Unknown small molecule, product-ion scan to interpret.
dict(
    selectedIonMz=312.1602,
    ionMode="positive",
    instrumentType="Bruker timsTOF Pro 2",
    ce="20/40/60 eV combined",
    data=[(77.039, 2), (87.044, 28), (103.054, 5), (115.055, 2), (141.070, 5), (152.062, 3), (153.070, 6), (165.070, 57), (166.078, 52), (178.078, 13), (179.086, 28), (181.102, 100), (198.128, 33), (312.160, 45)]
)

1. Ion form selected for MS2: [M+H]+
2. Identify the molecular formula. C19H21NO3
3. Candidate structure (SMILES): O1CCOC(C(=O)NCCc2cccc(-c3ccccc3)c2)C1
